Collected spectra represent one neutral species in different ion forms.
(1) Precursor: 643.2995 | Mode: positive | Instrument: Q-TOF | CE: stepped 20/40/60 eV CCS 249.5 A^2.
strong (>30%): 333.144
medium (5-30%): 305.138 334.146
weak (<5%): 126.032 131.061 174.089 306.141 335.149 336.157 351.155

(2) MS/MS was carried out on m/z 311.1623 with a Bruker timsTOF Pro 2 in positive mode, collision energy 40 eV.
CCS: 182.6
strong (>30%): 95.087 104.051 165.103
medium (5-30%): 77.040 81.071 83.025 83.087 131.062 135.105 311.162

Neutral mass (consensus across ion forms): 310.1551 from 643.2995 as [2M+Na]+; 310.1550 from 311.1623 as [M+H]+
1. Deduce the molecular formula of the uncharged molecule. C16H18N6O
2. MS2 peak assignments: from the [2M+Na]+ precursor, 333.144 C16H18N6NaO+
3. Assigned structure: c1cccc(-c2nnn(Cc3noc(C4CCCCC4)n3)n2)c1
